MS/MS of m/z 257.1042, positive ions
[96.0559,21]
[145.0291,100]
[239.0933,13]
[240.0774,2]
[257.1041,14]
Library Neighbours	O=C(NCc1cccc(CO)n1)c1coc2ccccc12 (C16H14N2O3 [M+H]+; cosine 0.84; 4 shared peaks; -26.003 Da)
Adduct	[M+H]+
Formula	C13H12N4O2
Precursor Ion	C13H13N4O2+
Fragments	239.0933 C13H11N4O+, 145.0291 C9H5O2+, 96.0559 C4H6N3+
Smiles	Cn1cnc(CNC(=O)c2coc3ccccc23)n1
Instrument	Bruker timsTOF Pro 2
Collision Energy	20 eV
Ccs	158.2
